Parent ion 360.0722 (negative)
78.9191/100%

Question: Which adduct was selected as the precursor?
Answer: [M-H]-
Question: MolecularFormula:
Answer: C17H20BrN3O
Question: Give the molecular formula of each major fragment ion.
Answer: 78.9191 Br-
Question: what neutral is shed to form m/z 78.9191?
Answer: C17H19N3O
Question: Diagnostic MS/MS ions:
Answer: 78.9191 = bromide
Question: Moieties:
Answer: amide, benzene ring, imidazole, aryl bromide
Question: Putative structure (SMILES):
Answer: C1CCCCC1(C(=O)NCc1ncc[nH]1)c1cccc(Br)c1
Question: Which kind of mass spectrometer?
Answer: Bruker timsTOF Pro 2
Question: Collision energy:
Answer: 60 eV
Question: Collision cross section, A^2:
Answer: 183.2
